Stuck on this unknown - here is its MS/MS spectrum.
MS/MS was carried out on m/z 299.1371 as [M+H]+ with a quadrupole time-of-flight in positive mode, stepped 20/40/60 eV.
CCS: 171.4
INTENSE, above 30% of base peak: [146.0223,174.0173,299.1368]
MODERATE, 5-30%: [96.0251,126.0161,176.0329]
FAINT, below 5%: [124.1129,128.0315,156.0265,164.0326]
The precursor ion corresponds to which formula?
C15H18F3N2O+
Annotated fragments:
176.0329 C7H5F3NO+; 174.0173 C7H3F3NO+; 146.0223 C6H3F3N+
How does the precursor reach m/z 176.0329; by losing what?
C8H13N
What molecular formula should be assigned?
C15H17F3N2O
DBE:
7
Can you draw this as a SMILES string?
O=C(c1ccc(C(F)(F)F)nc1)N1CCC(CC2CC2)C1
Q: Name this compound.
5-[3-(cyclopropylmethyl)pyrrolidine-1-carbonyl]-2-(trifluoromethyl)pyridine
